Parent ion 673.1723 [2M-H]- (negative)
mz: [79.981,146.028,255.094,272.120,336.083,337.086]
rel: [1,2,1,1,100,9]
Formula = C15H16FN3O3S
Smiles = NS(=O)(=O)CC1CCN(C(=O)c2ccc(F)c3ccncc23)C1
Instrument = Bruker timsTOF Pro 2
Collision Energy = 40 eV
Ccs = 241.6
